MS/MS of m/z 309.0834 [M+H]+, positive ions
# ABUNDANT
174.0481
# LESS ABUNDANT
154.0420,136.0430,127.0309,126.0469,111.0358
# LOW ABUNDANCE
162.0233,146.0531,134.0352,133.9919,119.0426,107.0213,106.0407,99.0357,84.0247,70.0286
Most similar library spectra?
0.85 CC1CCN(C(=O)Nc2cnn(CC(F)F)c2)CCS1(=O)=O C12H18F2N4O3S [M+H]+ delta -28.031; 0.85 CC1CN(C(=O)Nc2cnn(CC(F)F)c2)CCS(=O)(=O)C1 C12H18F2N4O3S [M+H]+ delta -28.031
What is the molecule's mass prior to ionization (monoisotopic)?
308.0755
Which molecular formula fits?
C10H14F2N4O3S
Give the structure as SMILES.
O=C(Nc1cnn(CC(F)F)c1)N1CCS(=O)(=O)CC1
MS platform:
Bruker timsTOF Pro 2
CE:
40 eV
Collision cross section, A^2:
173.4
